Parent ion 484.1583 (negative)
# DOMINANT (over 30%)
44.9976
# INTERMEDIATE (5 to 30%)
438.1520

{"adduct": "[M+HCOO]-", "formula": "C20H29N3O4S2", "fragments": "438.1520 C20H28N3O4S2-", "groups": "amide, sulfonamide, piperidine, pyrrolidine, thiophene", "name": "N-CYCLOPENTYL-1-{[4-(PYRROLIDINE-1-CARBONYL)THIOPHEN-2-YL]SULFONYL}PIPERIDINE-4-CARBOXAMIDE", "smiles": "O=C(NC1CCCC1)C1CCN(S(=O)(=O)c2cc(C(=O)N3CCCC3)cs2)CC1", "instrument": "Orbitrap ID-X", "collision_energy": "NCE 20%"}
